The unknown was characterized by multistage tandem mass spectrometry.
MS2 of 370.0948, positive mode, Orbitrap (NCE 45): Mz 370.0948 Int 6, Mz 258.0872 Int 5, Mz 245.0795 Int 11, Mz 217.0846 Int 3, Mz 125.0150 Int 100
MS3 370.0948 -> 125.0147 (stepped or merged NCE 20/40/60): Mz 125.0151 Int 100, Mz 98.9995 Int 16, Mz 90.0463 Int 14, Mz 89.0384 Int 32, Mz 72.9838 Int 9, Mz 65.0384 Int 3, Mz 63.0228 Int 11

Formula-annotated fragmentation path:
C19H17ClN3O3+ -(C12H11N3O3)-> C7H6Cl+
Name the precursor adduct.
[M+H]+
What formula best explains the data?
C19H16ClN3O3
2D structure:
C1COc2ccc(-n3ccnc(NCc4ccccc4Cl)c3=O)cc2O1
